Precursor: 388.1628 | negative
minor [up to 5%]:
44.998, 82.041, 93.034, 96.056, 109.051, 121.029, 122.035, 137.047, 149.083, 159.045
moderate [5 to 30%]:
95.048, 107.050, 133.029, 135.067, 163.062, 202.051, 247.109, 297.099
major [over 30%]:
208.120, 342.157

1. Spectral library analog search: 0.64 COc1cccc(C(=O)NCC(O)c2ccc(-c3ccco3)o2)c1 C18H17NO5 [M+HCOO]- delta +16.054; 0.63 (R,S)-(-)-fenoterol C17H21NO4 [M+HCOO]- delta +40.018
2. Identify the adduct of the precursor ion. [M+HCOO]-
3. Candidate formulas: C17H21N5O3 (+0.5 ppm), C10H27ClN7O2P (-1.9 ppm), C16H25NO7 (+4.4 ppm); 22 CHNOPSFCl formulas within 5 ppm
4. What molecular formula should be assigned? C17H21N5O3
5. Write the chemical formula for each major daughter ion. 342.157 C17H20N5O3-, 297.099 C15H13N4O3-, 247.109 C13H15N2O3-, 208.120 C9H14N5O-, 163.062 C7H7N4O-, 135.067 C6H7N4-, 107.050 C7H7O-, 95.048 C4H5N3-
6. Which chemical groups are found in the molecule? amide; phenol; benzene ring
7. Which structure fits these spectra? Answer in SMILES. Cc1nnc2n1CC(C(=O)N(C)C)N(C(=O)Cc1cccc(O)c1)C2
8. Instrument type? Orbitrap ID-X
9. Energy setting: stepped or merged NCE 15/20/60
